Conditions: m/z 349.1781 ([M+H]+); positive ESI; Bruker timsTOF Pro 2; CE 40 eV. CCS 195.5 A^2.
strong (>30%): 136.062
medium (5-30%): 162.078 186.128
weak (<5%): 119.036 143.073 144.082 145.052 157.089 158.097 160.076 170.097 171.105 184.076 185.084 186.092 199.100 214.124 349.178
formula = C19H20N6O
smiles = n1cnc(N)c2ncn(C(C)C(=O)Nc3ccc4c(c3)C=CCCC4)c12
